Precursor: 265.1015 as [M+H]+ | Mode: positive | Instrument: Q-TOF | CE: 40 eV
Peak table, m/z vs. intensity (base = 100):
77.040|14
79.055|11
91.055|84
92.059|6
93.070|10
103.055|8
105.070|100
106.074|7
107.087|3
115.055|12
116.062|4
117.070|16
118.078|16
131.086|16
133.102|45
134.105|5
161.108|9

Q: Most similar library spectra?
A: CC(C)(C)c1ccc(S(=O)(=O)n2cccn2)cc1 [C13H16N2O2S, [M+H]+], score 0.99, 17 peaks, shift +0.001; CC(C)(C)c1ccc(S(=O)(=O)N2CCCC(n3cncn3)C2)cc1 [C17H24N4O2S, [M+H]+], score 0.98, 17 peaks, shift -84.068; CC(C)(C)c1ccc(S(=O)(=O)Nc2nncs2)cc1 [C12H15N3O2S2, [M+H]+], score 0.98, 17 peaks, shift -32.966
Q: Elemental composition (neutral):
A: C13H16N2O2S
Q: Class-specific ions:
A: 77.040 = phenyl
Q: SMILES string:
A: CC(C)(C)c1ccc(S(=O)(=O)n2ccnc2)cc1
